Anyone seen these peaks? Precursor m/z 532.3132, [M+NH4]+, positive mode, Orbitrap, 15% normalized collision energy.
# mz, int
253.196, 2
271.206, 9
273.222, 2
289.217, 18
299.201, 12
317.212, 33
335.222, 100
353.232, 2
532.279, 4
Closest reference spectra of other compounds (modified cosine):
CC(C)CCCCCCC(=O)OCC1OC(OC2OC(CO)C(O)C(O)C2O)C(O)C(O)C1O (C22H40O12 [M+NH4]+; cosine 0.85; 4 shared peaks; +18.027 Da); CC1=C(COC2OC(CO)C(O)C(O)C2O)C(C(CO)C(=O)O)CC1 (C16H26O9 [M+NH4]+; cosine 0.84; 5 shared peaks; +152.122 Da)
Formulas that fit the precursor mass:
C28H36F6N2 (+2.2 ppm), C29H45Cl2FO2 (+2.5 ppm), C28H45ClFO3P (+2.9 ppm), C26H42O10 (+3.1 ppm); 94 CHNOPSFCl formulas within 5 ppm
What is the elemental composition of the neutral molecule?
C26H42O10
Assign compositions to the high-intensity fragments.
335.222 C20H31O4+, 317.212 C20H29O3+, 299.201 C20H27O2+, 289.217 C19H29O2+, 271.206 C19H27O+
Loss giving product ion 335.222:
C6H15NO6
So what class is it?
Lipids and lipid-like molecules > Fatty Acyls > Fatty acyl glycosides
Compound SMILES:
C1CCC(C)(C(=O)O)C2CC(O)C34CC(C)(CCOC5OC(CO)C(O)C(O)C5O)CCC3(O4)C12C
